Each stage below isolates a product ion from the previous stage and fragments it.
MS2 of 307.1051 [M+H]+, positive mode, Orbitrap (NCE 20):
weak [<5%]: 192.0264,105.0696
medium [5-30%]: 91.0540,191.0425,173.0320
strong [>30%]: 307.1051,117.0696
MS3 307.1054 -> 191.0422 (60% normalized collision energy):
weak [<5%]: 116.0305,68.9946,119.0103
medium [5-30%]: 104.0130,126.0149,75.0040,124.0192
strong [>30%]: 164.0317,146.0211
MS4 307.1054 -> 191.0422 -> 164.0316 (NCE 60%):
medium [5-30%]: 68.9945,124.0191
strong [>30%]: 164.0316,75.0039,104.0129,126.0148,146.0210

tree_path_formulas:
C16H14F3N2O+ -(C9H8)-> C7H6F3N2O+ -(CHN)-> C6H5F3NO+
- Deduce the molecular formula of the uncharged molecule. C16H13F3N2O
- Annotated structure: c1nc(C2=NC(Cc3ccccc3)CO2)ccc1C(F)(F)F
